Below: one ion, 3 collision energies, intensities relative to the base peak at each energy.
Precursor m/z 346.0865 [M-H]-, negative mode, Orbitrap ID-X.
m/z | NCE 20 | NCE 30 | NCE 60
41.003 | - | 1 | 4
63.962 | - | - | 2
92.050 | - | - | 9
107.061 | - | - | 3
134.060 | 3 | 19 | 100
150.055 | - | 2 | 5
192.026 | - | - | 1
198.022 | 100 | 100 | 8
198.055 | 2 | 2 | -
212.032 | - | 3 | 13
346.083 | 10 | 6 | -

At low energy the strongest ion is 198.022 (C8H8NO3S-), but at high energy 134.060 (C8H8NO-) outgrows it.
1. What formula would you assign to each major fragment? 198.022 C8H8NO3S-; 134.060 C8H8NO-
2. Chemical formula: C16H17N3O4S
3. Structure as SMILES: CC(=O)Nc1ccc(S(=O)(=O)NNC(=O)c2cccc(C)c2)cc1
4. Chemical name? N-(4-{[2-(3-methylbenzoyl)hydrazino]sulfonyl}phenyl)acetamide
